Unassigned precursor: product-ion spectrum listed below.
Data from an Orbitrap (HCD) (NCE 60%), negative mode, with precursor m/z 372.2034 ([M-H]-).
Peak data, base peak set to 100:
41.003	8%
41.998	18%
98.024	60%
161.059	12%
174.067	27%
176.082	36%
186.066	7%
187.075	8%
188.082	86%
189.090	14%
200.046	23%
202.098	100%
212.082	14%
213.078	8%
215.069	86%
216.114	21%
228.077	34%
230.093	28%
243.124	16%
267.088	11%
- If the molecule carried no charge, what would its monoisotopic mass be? 373.2114
- Which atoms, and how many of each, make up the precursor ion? C19H26N5O3-
- Fragment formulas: 230.093 C12H12N3O2-; 228.077 C12H10N3O2-; 215.069 C11H9N3O2-; 202.098 C11H12N3O-; 188.082 C10H10N3O-; 176.082 C9H10N3O-; 174.067 C9H8N3O-; 98.024 C4H4NO2-
- m/z 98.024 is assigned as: C4H4NO2-
- Which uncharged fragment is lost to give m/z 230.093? C7H14N2O
- Which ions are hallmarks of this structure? 41.998 = cyanate
- Which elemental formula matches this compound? C19H27N5O3
- Unsaturation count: 9
- Which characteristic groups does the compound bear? amide; pyridine; piperidine; pyrazole
- Structure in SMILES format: Cc1nn(C)c2[nH]c(=O)c(CCC(=O)NCC(=O)N3CCCCC3)c(C)c12
